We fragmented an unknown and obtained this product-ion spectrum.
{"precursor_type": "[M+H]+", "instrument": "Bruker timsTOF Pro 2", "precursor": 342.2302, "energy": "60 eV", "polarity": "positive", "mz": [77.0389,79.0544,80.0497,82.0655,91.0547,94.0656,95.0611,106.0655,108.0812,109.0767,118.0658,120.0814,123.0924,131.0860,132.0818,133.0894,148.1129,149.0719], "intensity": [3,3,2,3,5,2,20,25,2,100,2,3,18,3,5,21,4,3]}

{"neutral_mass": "341.2216", "fragments": "133.0894 C9H11N+; 109.0767 C6H9N2+; 106.0655 C7H8N+", "formula": "C19H27N5O", "rdbe": "9", "groups": "aniline nitrogen, urea, benzene ring, pyrazole", "smiles": "CC(C)Nc1cccc(CNC(=O)N2CCCc3c(cnn3C)C2)c1"}
